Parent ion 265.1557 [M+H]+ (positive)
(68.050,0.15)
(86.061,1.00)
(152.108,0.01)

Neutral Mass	264.1474
Candidate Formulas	C12H25O4P (-2.4 ppm), C14H20N2O3 (+3.9 ppm), C11H24N2O3S (-8.9 ppm), C7H17FN8O2 (+9.7 ppm); 13 CHNOPSFCl formulas within 10 ppm
Formula	C14H20N2O3
Fragments	86.061 C4H8NO+, 68.050 C4H6N+
Smiles	Cc1cccc(OCCNC(=O)C2CC(O)CN2)c1
Instrument	Bruker timsTOF Pro 2
Collision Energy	40 eV
